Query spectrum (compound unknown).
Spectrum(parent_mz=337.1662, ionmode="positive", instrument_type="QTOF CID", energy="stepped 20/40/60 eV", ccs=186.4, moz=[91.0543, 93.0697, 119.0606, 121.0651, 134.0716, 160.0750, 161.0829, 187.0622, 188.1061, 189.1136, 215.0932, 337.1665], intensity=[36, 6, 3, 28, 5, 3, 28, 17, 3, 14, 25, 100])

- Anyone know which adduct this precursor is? [M+H]+
- Elemental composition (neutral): C19H20N4O2
- Give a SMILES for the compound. N(C(=O)Cc1ccccc1OC)c1cccc(-c2nncn2CC)c1
